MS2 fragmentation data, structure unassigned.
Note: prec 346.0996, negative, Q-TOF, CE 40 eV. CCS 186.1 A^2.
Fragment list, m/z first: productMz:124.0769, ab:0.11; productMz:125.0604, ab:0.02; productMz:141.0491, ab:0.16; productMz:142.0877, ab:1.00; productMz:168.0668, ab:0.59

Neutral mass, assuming [M+Cl]-: 346.0996 - 34.9694 = 311.1302 Da.
36 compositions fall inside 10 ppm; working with C14H21N3O3S (-0.5 ppm; RDBE 6).
Given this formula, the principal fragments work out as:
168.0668 C8H10NO3-, loss of C6H11ClN2S
142.0877 C7H12NO2-, loss of C7H9ClN2OS
141.0491 C6H9N2S-, loss of C8H12ClNO3
124.0769 C7H10NO-, loss of C7H11ClN2O2S
The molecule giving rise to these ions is CCc1nc(NC(=O)NC2CCC(C(=O)O)CC2)sc1C (C14H21N3O3S).
